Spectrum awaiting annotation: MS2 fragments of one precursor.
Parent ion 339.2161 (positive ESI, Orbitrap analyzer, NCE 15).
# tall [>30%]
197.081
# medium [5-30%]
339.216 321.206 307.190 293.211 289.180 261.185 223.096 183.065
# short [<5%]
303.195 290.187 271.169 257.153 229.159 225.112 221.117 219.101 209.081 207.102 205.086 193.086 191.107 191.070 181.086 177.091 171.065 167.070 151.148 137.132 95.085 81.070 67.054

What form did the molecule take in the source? [M+H]+. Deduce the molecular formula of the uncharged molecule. C19H30O5. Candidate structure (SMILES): COC1=C(OC)C(=O)C(CCCCCCCCCCO)=C(C)C1=O. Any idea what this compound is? idebenone.
